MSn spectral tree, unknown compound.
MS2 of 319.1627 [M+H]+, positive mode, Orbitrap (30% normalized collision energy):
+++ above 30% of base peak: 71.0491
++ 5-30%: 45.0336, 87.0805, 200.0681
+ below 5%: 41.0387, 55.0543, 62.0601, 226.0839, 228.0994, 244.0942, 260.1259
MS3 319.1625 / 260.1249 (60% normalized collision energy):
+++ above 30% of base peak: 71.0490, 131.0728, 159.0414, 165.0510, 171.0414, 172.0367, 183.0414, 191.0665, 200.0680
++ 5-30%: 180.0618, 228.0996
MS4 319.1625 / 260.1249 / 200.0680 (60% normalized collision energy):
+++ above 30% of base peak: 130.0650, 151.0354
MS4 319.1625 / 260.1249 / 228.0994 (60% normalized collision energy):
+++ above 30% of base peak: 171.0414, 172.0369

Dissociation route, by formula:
C15H22F3N2O2+, minus C2H5NO gives C13H17F3NO+, minus C3H8O gives C10H9F3N+
C15H22F3N2O2+, minus C2H5NO gives C13H17F3NO+, minus CH4O gives C12H13F3N+
Question: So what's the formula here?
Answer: C15H21F3N2O2
Question: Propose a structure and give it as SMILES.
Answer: COCCCCC(=NOCCN)c1ccc(C(F)(F)F)cc1
Question: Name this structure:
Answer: fluvoxamine
